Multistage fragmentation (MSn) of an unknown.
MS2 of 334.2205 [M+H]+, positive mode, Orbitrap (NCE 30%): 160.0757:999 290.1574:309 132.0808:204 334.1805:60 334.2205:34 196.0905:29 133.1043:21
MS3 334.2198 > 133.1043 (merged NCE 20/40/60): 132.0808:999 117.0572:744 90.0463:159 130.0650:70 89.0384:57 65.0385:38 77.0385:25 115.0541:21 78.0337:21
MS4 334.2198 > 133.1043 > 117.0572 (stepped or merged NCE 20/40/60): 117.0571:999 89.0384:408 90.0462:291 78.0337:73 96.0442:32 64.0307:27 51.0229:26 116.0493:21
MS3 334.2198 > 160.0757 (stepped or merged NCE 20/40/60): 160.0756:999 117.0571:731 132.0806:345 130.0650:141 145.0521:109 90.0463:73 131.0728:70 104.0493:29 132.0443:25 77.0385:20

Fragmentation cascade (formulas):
C19H32NO2Si+ -(C13H15NO)-> C6H17OSi+
C19H32NO2Si+ -(C9H22OSi)-> C10H10NO+
State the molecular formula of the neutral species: C19H31NO2Si. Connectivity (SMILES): CC(C)[Si](OC1CCCC(=O)c2cccnc21)(C(C)C)C(C)C.
